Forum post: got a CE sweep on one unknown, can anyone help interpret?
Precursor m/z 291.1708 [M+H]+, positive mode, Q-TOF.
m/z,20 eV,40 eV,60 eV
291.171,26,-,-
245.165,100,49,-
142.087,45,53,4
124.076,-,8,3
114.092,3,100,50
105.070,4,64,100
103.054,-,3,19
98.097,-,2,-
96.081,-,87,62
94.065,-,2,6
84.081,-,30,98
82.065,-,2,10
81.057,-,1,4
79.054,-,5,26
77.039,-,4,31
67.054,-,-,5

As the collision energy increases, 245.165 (C15H21N2O+) gives way to 105.070 (C8H9+) as the dominant ion.
Assigned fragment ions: 245.165 C15H21N2O+, 142.087 C7H12NO2+, 114.092 C6H12NO+, 105.070 C8H9+, 103.054 C8H7+, 96.081 C6H10N+, 84.081 C5H10N+, 79.054 C6H7+
What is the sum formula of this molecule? C16H22N2O3
Give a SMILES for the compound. Cc1ccccc1CNC(=O)CN1CCCC1(C)C(=O)O
